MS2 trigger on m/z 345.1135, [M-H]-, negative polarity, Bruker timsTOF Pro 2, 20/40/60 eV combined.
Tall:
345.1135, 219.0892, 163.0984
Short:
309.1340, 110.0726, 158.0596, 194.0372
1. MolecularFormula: C17H19ClN4O2
2. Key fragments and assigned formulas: 309.1340 C17H17N4O2-, 219.0892 C10H11N4O2-, 163.0984 C8H11N4-, 110.0726 C5H8N3-
3. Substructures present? amide, lactam, benzene ring, pyrazole, aryl chloride
4. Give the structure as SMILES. Cc1ccc(C(=O)NC2CCN(c3cc(C)nn3C)C2=O)c(Cl)c1
5. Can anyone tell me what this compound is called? 2-chloro-N-[1-(1,3-dimethyl-1H-pyrazol-5-yl)-2-oxopyrrolidin-3-yl]-4-methylbenzamide
